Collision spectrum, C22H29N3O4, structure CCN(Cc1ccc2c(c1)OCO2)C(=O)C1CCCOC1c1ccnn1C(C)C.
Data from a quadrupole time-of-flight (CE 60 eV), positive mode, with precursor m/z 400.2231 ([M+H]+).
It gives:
+++ [>30%]: 135.045
++ [5-30%]: 77.039 79.054 105.034 133.076
+ [<5%]: 81.045 95.025 106.066 151.051
